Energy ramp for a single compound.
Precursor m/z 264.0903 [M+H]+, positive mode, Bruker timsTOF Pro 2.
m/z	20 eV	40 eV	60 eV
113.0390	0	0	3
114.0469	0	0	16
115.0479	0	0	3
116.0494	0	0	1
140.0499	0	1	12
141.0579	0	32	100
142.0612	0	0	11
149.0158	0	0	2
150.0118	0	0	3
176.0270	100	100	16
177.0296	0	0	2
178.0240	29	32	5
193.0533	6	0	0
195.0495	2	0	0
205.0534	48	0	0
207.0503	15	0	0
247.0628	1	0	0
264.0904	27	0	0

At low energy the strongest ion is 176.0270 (C10H7ClN+), but at high energy 141.0579 (C10H7N+) outgrows it.
formula: C13H14ClN3O
smiles: NC(=O)CCNCc1ccc(Cl)c2cccnc12
